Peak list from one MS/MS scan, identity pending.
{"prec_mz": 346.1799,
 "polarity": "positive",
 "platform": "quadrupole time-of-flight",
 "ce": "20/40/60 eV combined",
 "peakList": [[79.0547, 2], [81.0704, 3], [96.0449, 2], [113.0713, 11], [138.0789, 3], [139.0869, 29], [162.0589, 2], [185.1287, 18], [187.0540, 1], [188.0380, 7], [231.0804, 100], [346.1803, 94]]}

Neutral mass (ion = [M+H]+): 346.1799 - 1.0073 = 345.1726 Da.
Taking C15H27N3O4S from the 46 candidates at 10 ppm (+1.1 ppm error, RDBE 4).
Which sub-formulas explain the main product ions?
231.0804 C9H15N2O3S+, loss of C6H13NO
188.0380 C7H10NO3S+, loss of C8H18N2O
185.1287 C9H17N2O2+, loss of C6H11NO2S
139.0869 C7H11N2O+, loss of C8H17NO3S
113.0713 C5H9N2O+, loss of C10H19NO3S
81.0704 C6H9+, loss of C9H19N3O4S
Substructures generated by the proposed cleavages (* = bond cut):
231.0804 *CCNC(=O)N1CC2CCS(=O)(=O)C2C1
188.0380 *C(=O)N1CC2CCS(=O)(=O)C2C1
185.1287 *C(=O)NCCN1CCOCC1(C)C
The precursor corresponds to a C15H27N3O4S species with structure CC1(C)COCCN1CCNC(=O)N1CC2CCS(=O)(=O)C2C1.
